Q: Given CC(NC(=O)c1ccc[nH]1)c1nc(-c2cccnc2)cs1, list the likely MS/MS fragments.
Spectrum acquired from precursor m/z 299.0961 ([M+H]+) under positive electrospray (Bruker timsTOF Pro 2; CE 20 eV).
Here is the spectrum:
STRONG, >30%: 206.0754	299.0967. MEDIUM, 5-30%: 189.0487	232.0549.
CCS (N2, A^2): 177.9
